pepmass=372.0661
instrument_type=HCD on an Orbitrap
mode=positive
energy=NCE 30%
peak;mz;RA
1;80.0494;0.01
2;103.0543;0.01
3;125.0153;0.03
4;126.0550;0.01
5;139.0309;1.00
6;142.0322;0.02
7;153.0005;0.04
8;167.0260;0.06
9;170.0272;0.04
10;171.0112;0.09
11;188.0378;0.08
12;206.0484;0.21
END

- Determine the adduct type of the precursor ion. [M+H]+
- Empirical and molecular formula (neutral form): C16H18ClNO5S
- Canonical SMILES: O=C(O)C1CCS(=O)(=O)C12CN(C(=O)CCc1ccccc1Cl)C2
